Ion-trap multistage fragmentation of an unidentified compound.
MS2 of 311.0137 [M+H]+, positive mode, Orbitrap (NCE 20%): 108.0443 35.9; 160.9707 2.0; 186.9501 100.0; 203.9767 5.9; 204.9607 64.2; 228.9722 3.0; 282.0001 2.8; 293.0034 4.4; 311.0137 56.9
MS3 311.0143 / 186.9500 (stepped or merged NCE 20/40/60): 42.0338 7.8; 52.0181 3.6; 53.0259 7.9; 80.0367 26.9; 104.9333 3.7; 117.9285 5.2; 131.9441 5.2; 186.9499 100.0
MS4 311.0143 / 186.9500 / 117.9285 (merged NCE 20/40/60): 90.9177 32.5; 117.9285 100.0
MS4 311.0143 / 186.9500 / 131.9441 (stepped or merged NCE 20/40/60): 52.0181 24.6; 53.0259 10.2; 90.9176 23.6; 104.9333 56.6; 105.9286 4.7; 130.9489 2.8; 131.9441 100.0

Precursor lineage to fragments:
C11H12BrN4O2+, minus C6H8N2O gives C5H4BrN2O+, minus C2HNO gives C3H3BrN+
Which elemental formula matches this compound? C11H11BrN4O2. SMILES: n1(C)ncc(Br)c1C(=O)NN=Cc1ccc(C)o1.
